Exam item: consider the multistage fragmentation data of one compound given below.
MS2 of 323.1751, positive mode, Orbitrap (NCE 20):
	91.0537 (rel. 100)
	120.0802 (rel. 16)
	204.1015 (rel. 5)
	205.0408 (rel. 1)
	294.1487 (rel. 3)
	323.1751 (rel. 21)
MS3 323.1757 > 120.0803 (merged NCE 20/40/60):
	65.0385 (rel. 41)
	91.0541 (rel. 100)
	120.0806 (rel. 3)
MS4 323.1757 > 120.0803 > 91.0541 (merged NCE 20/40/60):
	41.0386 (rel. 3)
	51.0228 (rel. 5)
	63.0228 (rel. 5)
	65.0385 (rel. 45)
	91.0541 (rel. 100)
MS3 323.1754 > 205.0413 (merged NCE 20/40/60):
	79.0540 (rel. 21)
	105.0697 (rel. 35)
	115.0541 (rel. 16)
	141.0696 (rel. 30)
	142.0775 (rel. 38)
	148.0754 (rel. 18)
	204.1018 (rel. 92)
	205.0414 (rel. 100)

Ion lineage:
C20H23N2O2+ -(C12H13NO2)-> C8H10N+ -(CH3N)-> C7H7+
Adduct	[M+H]+
Formula	C20H22N2O2
Smiles	Cc1cccc(C)c1NC(=O)C1CC(=O)N(Cc2ccccc2)C1
